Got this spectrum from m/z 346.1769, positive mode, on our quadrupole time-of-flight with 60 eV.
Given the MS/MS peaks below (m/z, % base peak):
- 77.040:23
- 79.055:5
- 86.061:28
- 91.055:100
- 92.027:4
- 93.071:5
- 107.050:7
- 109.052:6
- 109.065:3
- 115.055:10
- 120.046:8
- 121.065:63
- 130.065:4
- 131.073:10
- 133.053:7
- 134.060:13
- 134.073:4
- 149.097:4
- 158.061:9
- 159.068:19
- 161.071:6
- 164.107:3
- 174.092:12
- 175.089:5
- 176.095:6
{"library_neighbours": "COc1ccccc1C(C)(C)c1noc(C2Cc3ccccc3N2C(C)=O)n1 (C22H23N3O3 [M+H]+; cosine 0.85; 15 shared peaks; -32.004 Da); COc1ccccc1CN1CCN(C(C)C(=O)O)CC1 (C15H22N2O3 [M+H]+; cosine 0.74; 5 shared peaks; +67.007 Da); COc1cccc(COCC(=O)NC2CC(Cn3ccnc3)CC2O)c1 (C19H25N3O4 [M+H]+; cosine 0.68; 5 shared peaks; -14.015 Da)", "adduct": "[M+H]+", "formula": "C18H23N3O4", "precursor_ion": "C18H24N3O4+", "fragments": "91.055 C7H7+; 86.061 C4H8NO+; 77.040 C6H5+", "rdbe": "9", "smiles": "COc1ccccc1C(C)(C)c1noc(C2CN(C(C)=O)CCO2)n1"}
